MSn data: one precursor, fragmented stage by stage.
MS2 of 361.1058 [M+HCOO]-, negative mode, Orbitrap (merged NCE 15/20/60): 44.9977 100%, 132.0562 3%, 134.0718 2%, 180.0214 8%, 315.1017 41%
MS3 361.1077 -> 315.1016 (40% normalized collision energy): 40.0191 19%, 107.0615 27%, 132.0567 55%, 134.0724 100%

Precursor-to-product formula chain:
C17H18ClN4O3- -(CH2O2)-> C16H16ClN4O-
formula: C16H17ClN4O
smiles: CC(NC(=O)N1CCc2nccnc2C1)c1cccc(Cl)c1
